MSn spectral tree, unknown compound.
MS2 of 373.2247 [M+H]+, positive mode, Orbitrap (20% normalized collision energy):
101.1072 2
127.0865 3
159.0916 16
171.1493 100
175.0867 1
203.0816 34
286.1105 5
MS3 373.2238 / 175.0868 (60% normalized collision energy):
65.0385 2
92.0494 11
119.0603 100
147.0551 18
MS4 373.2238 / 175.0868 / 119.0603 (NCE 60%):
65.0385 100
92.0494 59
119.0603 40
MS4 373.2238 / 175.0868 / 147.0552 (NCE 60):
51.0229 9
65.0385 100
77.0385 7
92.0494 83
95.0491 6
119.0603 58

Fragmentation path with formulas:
C20H29N4O3+, minus C10H18N2O2 gives C10H11N2O+, minus C3H4O gives C7H7N2+
C20H29N4O3+, minus C10H18N2O2 gives C10H11N2O+, minus C2H4 gives C8H7N2O+
Which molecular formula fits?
C20H28N4O3
SMILES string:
CC(C)C(=O)N1CCCN(C(=O)Nc2ccccc2N2CCCC2=O)CC1
